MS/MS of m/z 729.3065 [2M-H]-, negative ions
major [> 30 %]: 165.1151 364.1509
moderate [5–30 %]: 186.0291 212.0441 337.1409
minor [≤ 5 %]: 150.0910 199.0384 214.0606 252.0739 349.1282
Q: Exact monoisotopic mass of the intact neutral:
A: 365.1576
Q: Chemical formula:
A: C16H18F3N7
Q: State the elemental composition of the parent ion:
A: C32H35F6N14-
Q: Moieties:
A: nitrile; pyridine; piperidine; trifluoromethyl
Q: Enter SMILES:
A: CN(C)c1n[nH]c(C2CCN(c3nc(C(F)(F)F)ccc3C#N)CC2)n1
Q: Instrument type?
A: Bruker timsTOF Pro 2
Q: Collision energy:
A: 60 eV
Q: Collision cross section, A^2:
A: 264.1
